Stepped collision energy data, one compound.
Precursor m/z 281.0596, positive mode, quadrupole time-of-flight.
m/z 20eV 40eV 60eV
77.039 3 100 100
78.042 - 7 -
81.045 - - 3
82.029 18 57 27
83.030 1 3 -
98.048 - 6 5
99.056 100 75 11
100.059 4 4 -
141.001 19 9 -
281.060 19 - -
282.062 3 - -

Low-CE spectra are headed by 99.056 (C4H7N2O+); high-CE spectra are headed by 77.039 (C6H5+).
adduct	[M+H]+
formula	C12H12N2O4S
name	2-(benzenesulfonyl)-N-(3-methyl-1,2-oxazol-5-yl)acetamide
smiles	Cc1cc(NC(=O)CS(=O)(=O)c2ccccc2)on1
